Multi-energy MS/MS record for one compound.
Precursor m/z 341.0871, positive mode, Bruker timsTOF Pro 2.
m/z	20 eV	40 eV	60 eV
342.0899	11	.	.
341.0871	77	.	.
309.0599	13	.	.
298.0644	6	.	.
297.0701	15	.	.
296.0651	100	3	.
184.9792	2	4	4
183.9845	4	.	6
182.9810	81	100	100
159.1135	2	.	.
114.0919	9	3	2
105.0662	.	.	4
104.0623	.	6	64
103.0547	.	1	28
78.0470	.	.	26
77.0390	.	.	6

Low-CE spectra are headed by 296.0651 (C14H19BrNO+); high-CE spectra are headed by 182.9810 (C8H8Br+).
Question: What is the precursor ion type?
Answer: [M+H]+
Question: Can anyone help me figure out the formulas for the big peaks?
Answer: 309.0599 C14H18BrN2O+; 296.0651 C14H19BrNO+; 182.9810 C8H8Br+; 104.0623 C8H8+; 103.0547 C8H7+; 78.0470 C6H6+
Question: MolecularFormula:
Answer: C15H21BrN2O2
Question: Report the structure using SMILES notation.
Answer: COCC1(C(N)=O)CCCN1Cc1ccc(C)cc1Br
